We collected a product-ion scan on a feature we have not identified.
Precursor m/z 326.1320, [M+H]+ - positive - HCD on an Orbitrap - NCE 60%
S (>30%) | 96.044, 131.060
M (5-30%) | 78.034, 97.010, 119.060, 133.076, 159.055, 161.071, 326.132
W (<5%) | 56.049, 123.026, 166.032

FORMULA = C18H19N3OS
SMILES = Cc1nc2ccccn2c1C(=O)N1CCC(c2cccs2)CC1
